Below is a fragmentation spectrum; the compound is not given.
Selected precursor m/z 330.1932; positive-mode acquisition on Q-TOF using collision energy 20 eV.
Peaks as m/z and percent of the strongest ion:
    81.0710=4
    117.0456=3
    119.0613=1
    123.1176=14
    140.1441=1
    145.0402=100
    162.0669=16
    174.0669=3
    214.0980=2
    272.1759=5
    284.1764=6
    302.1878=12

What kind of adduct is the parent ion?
[M+H]+
Determine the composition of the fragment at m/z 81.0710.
C6H9+
Assigned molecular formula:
C17H23N5O2
What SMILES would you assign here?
CC1(C)CCC(CCNC(=O)c2cccc(-n3cnnn3)c2)OC1
Best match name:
N-[2-(5,5-dimethyloxan-2-yl)ethyl]-3-(1H-1,2,3,4-tetrazol-1-yl)benzamide
